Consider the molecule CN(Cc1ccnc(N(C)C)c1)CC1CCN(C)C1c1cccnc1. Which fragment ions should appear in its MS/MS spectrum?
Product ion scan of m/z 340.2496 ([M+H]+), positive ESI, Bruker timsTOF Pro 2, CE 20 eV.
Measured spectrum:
{149.108, 49} "C9H13N2+"
{165.127, 53} "C9H15N3+"
{175.124, 114} "C11H15N2+"
{178.135, 1000} "C10H16N3+"
{180.147, 20}
{340.250, 825} "C20H30N5+"
CCS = 179.6
